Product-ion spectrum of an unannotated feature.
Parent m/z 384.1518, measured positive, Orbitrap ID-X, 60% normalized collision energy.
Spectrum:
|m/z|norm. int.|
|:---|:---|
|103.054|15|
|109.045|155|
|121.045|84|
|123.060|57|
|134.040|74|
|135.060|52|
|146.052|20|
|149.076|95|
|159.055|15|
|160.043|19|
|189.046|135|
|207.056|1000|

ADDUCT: [M+H]+
FRAGMENTS: 189.046 C10H6FN2O+, 149.076 C10H10F+, 134.040 C8H5FN+, 121.045 C8H6F+, 109.045 C7H6F+
FORMULA: C21H19F2N3O2
SMILES: O=C(NC1(c2ccc(F)cc2)CCOCC1)c1ccn(-c2ccccc2F)n1
